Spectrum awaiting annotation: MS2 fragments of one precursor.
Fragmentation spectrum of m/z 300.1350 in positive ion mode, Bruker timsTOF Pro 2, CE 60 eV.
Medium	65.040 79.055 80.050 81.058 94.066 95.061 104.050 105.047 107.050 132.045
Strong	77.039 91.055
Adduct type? [M+H]+. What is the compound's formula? C16H17N3O3. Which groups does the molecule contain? carboxylic acid, amide, benzene ring, pyrazole. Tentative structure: n1cc(C2CC2)c(C(=O)Nc2ccc(C)c(C(=O)O)c2)n1C. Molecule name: 5-(4-cyclopropyl-1-methyl-1H-pyrazole-5-amido)-2-methylbenzoic acid.
